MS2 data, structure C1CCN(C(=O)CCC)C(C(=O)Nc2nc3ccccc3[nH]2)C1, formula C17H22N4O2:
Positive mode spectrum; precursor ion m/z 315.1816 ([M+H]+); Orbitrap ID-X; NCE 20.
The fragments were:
strong (>30%): 182.1176
medium (5-30%): 84.0808 154.1226
